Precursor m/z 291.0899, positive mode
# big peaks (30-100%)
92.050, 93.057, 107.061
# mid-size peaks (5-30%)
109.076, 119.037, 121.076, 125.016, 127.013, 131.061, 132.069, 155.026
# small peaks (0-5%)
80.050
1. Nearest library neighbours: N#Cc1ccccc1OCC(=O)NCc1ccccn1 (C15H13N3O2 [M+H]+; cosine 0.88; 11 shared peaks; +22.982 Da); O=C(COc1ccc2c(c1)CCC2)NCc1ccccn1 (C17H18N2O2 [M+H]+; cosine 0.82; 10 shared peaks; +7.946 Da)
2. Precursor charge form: [M+H]+
3. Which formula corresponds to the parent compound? C15H15ClN2O2
4. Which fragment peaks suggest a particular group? 125.016 = chlorobenzyl
5. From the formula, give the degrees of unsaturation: 9
6. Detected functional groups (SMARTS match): amide, benzene ring, pyridine, aryl chloride
7. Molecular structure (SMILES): Cc1cc(Cl)ccc1OCC(=O)NCc1ccccn1
8. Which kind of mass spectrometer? Bruker timsTOF Pro 2
9. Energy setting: 40 eV
10. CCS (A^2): 170.7
